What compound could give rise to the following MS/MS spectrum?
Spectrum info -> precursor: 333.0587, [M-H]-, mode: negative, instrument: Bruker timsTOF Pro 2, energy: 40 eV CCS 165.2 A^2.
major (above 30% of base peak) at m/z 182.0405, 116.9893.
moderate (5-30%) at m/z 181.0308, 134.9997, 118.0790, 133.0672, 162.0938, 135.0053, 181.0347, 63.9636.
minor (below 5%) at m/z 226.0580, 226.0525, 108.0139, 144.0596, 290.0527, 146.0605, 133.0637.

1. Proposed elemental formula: C12H18N2O5S2
2. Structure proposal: CC(C(N)=O)S(=O)(=O)Cc1cccc(S(=O)(=O)N(C)C)c1
